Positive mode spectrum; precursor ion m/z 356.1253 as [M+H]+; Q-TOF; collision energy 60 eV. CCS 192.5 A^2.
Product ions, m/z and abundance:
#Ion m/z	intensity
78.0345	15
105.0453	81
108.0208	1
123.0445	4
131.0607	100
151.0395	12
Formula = C18H17N3O5
Smiles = COc1cc(C(=O)OCc2cn3ccccc3n2)ccc1OCC(N)=O
Name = {imidazo[1,2-a]pyridin-2-yl}methyl 4-(carbamoylmethoxy)-3-methoxybenzoate
